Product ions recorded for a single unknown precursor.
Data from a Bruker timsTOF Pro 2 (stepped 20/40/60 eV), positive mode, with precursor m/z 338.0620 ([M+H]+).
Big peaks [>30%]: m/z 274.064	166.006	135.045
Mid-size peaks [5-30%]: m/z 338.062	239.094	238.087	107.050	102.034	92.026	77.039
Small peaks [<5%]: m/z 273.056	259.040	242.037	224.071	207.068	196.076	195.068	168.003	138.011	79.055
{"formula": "C16H16ClNO3S", "smiles": "COc1ccc(C(=O)Nc2ccc(Cl)c(CS(C)=O)c2)cc1"}
